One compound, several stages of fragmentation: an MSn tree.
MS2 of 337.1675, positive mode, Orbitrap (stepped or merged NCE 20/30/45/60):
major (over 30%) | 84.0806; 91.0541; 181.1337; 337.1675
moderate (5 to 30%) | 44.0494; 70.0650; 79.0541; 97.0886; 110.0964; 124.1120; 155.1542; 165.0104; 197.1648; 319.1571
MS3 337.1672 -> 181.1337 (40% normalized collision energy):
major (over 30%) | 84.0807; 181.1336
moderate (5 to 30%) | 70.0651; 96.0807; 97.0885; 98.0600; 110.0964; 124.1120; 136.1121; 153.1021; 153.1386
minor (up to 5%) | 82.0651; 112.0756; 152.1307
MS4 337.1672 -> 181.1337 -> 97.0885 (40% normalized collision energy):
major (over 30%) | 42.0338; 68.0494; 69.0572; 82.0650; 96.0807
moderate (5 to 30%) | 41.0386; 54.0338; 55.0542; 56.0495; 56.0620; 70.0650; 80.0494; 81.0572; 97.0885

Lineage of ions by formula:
C18H26ClN2O2+ -(C8H9ClO)-> C10H17N2O+ -(C4H6NO)-> C6H11N+
{"adduct": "[M+H]+", "formula": "C18H25ClN2O2", "smiles": "CN1CCCC1C1CCCN1C(=O)CC(O)c1ccc(Cl)cc1"}
